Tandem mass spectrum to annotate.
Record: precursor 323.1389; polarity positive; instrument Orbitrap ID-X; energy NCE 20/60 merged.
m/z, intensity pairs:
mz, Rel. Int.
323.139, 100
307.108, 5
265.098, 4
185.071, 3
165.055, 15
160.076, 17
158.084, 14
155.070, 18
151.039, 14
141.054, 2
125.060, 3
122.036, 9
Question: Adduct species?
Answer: [M+H]+
Question: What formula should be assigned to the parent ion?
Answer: C19H19N2O3+
Question: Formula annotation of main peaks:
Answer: 307.108 C18H15N2O3+; 265.098 C16H13N2O2+; 185.071 C11H9N2O+; 165.055 C9H9O3+; 158.084 C10H10N2+; 151.039 C8H7O3+; 125.060 C7H9O2+; 122.036 C7H6O2+
Question: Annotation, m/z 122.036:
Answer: C7H6O2+
Question: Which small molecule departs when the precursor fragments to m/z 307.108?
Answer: CH4
Question: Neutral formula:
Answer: C19H18N2O3
Question: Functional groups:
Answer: amide; methoxy; benzene ring; pyridine
Question: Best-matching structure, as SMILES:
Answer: COc1cc(OC)cc(C(=O)Nc2cccc3nc(C)ccc23)c1
Question: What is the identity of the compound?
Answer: 3,5-dimethoxy-N-(2-methylquinolin-5-yl)benzamide
